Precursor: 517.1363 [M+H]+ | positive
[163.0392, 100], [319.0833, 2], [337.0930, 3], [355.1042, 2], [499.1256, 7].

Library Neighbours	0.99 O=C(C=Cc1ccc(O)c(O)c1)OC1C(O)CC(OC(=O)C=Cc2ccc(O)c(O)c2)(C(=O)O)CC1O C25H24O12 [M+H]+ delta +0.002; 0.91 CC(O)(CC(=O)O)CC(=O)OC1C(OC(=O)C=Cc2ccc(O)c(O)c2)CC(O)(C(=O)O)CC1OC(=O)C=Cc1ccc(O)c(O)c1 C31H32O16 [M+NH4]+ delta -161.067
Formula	C25H24O12
Neutral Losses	H2O (water) to 499.1256
Diagnostic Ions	163.0392 = caffeoyl acylium
Class	Organic oxygen compounds > Organooxygen compounds > Alcohols and polyols
Np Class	Shikimates and Phenylpropanoids > Phenylpropanoids (C6-C3) > Cinnamic acids and derivatives
Smiles	O=C(C=Cc1ccc(O)c(O)c1)OC1CC(O)(C(=O)O)CC(O)C1OC(=O)C=Cc1ccc(O)c(O)c1
Instrument	Orbitrap ID-X
Collision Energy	15% (normalized)
